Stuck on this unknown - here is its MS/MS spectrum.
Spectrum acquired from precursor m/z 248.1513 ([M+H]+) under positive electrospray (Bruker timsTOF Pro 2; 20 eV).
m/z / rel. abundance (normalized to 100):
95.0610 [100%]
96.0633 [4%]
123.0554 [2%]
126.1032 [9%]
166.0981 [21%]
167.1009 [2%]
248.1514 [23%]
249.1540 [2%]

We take [M+H]+, so the intact neutral weighs 248.1513 - 1.0073 = 247.1440 Da.
Searched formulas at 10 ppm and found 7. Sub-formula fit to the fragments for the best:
C9H18FN5O2 -1.7 ppm, 94%
C12H17N5O +2.9 ppm, 95%
C10H22N3O2P -3.8 ppm, 79%
C11H21NO5 +8.3 ppm, 7%
Rather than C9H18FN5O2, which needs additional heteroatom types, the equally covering C12H17N5O is selected (+2.9 ppm, RDBE 7).
Explained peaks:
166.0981 C8H12N3O+, loss of C4H6N2
126.1032 C6H12N3+, loss of C6H6N2O
95.0610 C5H7N2+, loss of C7H11N3O
Fragment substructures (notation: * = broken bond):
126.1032 *N(C)Cc1nccn1C
Output: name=N-methyl-N-[(1-methyl-1H-imidazol-2-yl)methyl]-2-(4-methyl-1H-pyrazol-1-yl)acetamide; formula=C12H17N5O; smiles=Cc1cnn(CC(=O)N(C)Cc2nccn2C)c1
